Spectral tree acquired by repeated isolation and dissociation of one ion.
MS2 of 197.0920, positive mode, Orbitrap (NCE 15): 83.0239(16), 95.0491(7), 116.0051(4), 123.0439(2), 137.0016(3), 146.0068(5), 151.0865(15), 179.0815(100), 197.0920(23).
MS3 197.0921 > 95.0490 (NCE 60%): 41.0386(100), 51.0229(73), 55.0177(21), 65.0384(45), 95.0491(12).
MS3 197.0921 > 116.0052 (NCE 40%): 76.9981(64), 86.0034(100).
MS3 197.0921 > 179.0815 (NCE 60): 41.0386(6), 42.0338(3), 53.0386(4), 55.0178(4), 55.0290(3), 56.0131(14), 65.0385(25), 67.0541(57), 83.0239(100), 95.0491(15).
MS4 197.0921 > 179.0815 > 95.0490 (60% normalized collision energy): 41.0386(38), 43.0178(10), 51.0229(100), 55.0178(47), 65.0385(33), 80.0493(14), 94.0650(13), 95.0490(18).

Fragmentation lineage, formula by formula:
C9H13N2O3+ -(C3H6N2O2)-> C6H7O+
C9H13N2O3+ -(H2O)-> C9H11N2O2+ -(C3H4N2O)-> C6H7O+
PRECURSOR_TYPE:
[M+H]+
Q: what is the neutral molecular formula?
C9H12N2O3
Proposed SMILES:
Cc1noc(C2C(C(=O)O)C2(C)C)n1
